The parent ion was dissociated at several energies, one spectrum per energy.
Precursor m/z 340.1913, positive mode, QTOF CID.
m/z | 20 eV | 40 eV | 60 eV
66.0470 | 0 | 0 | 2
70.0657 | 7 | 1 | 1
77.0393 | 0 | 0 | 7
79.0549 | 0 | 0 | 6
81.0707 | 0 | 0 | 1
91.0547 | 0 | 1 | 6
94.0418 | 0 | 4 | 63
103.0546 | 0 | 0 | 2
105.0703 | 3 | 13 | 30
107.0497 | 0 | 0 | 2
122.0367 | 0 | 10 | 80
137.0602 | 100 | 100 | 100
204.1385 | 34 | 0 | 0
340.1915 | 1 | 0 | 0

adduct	[M+H]+
fragments	204.1385 C13H18NO+; 137.0602 C8H9O2+; 122.0367 C7H6O2+; 105.0703 C8H9+; 94.0418 C6H6O+
formula	C21H25NO3
smiles	COc1cc(CN(C(=O)CC(C)c2ccccc2)C2CC2)ccc1O
name	N-cyclopropyl-N-[(4-hydroxy-3-methoxyphenyl)methyl]-3-phenylbutanamide
